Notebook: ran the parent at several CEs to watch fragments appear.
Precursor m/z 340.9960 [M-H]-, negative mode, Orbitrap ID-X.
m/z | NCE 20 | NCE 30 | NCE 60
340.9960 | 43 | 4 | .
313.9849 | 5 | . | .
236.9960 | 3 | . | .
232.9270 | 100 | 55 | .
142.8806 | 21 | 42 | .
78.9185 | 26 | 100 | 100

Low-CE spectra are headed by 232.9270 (C7H6BrO2S-); high-CE spectra are headed by 78.9185 (Br-).
- Deduce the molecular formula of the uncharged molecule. C13H15BrN2O2S
- Connectivity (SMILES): Cc1cccc(S(=O)(=O)NC2(C#N)CC2(C)C)c1Br
